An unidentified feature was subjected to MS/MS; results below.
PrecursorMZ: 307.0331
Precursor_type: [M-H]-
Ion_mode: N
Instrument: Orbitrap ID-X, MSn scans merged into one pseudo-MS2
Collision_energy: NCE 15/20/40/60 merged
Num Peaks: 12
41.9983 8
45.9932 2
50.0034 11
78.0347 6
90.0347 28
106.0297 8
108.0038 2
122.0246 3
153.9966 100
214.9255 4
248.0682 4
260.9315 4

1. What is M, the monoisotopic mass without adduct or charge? 308.0402
2. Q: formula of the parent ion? C12H11N4O2S2-
3. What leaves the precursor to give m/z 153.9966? C6H7N3S
4. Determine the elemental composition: C12H12N4O2S2
5. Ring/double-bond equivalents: 9
6. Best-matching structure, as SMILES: C=CCn1c(CSc2ccccc2[N+](=O)[O-])n[nH]c1=S
